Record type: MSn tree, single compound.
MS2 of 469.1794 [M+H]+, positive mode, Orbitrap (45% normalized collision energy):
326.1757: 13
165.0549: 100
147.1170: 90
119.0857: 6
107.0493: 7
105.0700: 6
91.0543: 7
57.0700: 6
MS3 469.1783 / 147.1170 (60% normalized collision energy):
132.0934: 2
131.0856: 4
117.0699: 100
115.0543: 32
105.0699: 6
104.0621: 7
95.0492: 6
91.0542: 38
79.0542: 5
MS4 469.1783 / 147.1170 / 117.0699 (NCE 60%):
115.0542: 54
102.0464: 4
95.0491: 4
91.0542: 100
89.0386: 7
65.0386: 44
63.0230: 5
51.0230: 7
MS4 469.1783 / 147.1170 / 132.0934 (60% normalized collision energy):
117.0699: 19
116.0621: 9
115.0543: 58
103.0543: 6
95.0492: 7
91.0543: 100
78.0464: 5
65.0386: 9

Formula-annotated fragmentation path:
C25H29N2O5S+, minus C14H14N2O5S gives C11H15+, minus C2H6 gives C9H9+
C25H29N2O5S+, minus C14H14N2O5S gives C11H15+, minus CH3 gives C10H12+
FORMULA	C25H28N2O5S
CLASS	Phenoxyacetic acid derivatives
SMILES	CC(C)(C)c1ccc(CN(Cc2cccc(OCC(=O)O)c2)S(=O)(=O)c2cccnc2)cc1
NAME	Evatanepag
